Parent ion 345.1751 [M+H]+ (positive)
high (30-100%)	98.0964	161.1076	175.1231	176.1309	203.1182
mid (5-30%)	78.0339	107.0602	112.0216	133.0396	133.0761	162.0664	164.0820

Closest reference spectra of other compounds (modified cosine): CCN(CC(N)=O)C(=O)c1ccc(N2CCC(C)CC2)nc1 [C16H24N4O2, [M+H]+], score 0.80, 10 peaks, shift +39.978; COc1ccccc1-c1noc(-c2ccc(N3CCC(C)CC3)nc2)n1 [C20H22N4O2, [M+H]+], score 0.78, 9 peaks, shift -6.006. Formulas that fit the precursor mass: C18H30ClO2P (+1.8 ppm), C18H24N4OS (+2.2 ppm), C20H22F2N2O (-6.4 ppm), C18H29FOS2 (+10.0 ppm); 50 CHNOPSFCl formulas within 10 ppm. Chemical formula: C18H24N4OS. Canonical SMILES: Cc1ncc(CN(C)C(=O)c2ccc(N3CCC(C)CC3)nc2)s1. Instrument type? Bruker timsTOF Pro 2. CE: 60 eV. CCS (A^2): 189.0.
